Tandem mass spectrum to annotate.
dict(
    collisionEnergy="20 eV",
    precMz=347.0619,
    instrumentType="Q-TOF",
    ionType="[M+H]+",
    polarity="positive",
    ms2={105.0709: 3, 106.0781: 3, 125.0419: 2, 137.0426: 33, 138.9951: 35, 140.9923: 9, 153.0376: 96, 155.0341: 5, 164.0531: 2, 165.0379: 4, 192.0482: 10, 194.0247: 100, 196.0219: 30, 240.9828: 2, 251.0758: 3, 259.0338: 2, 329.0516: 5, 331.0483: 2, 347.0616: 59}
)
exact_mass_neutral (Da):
346.0543
Proposed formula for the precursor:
C17H16ClN2O2S+
Write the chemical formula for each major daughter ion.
329.0516 C17H14ClN2OS+; 165.0379 C9H9OS+; 153.0376 C8H9OS+; 137.0426 C8H9S+; 106.0781 C8H10+; 105.0709 C8H9+
m/z 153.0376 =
C8H9OS+
Can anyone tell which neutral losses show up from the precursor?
H2O (water) to 329.0516
Formula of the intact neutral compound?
C17H15ClN2O2S
What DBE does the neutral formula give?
11
Functional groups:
benzene ring; aryl chloride
Structure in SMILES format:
Cc1ccc(S(=O)Cc2noc(-c3ccc(Cl)cc3)n2)cc1C
What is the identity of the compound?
5-(4-chlorophenyl)-3-[(3,4-dimethylbenzenesulfinyl)methyl]-1,2,4-oxadiazole
